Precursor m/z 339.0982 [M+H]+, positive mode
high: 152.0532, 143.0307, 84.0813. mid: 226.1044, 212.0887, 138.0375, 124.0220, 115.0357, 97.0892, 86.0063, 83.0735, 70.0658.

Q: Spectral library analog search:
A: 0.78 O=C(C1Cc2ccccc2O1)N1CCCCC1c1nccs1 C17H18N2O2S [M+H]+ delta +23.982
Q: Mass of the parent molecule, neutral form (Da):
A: 338.0901
Q: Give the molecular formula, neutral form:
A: C16H16F2N2O2S
Q: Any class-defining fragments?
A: 84.0813 = tetrahydropyridinium (piperidine type)
Q: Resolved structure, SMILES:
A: O=C(COc1ccc(F)cc1F)N1CCCCC1c1nccs1
Q: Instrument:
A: Bruker timsTOF Pro 2
Q: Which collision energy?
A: 40 eV
Q: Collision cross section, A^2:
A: 171.5
